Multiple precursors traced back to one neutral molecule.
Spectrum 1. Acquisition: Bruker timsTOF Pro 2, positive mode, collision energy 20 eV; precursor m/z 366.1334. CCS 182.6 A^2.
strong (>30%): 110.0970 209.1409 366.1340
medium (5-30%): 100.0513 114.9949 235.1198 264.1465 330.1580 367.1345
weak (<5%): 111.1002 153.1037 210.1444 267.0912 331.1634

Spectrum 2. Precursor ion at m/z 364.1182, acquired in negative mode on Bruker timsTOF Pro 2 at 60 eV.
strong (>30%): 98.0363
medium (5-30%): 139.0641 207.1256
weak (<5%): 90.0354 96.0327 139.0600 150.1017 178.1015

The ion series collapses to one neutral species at 365.1261 from 366.1334 as [M+H]+, 365.1255 from 364.1182 as [M-H]-.
formula	C16H20ClN5O3
fragments	from the [M-H]- precursor, 207.1256 C10H15N4O-; 98.0363 C3H4N3O-
smiles	Cn1c(C2C(C3CC3)CCN2C(=O)NCc2ccc(Cl)o2)n[nH]c1=O
